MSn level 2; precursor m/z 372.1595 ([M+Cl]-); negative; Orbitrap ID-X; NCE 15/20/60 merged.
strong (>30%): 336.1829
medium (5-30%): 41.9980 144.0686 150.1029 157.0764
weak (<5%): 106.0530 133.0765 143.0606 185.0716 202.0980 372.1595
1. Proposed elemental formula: C19H23N5O
2. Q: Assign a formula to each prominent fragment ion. 336.1829 C19H22N5O-; 185.0716 C11H9N2O-; 157.0764 C10H9N2-; 150.1029 C8H12N3-; 144.0686 C9H8N2-; 133.0765 C8H9N2-; 41.9980 CNO-
3. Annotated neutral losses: ClH (hydrogen chloride) to 336.1829
4. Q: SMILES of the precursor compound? CCc1nc2ccccc2n1CC(=O)N1CCCCC1c1ncc[nH]1
